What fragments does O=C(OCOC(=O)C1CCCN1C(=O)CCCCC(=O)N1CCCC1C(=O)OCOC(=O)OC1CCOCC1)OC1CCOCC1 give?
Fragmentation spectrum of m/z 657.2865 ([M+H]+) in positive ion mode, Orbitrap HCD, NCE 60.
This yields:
57.0697/2.5
67.0540/5.6
70.0649/100.0
85.0645/4.0
116.0704/3.9
180.1022/4.6
198.1128/15.4
